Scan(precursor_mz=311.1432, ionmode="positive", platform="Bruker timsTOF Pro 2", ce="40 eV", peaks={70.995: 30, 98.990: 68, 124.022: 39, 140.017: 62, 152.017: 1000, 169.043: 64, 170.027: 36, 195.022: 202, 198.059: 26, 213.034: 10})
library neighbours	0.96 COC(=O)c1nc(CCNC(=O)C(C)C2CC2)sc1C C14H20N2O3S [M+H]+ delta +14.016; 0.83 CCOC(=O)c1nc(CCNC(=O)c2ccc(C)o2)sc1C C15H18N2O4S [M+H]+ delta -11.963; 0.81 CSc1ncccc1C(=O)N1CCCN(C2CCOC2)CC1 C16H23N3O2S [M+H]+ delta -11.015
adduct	[M+H]+
formula	C15H22N2O3S
precursor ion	C15H23N2O3S+
fragments	195.022 C8H7N2O2S+, 169.043 C7H9N2OS+, 152.017 C7H6NOS+
smiles	CCOC(=O)c1nc(CCNC(=O)C(C)C2CC2)sc1C
name	ethyl 2-[2-(2-cyclopropylpropanamido)ethyl]-5-methyl-1,3-thiazole-4-carboxylate
